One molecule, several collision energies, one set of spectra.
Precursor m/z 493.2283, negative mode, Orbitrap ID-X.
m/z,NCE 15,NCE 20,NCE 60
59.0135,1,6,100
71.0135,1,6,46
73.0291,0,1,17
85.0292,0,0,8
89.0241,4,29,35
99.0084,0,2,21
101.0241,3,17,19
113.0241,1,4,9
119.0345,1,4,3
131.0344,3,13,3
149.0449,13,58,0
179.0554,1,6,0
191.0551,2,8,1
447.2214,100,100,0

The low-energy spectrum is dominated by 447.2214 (C21H35O10-), the high-energy spectrum by 59.0135 (C2H3O2-).
Adduct	[M+HCOO]-
Formula	C21H36O10
Class	Terpene glycosides
Smiles	C1(O)C(OCC=C(C)CCC=C(C)C)OC(COC2OCC(O)(CO)C2O)C(O)C1O
Main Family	Hypoxidaceae
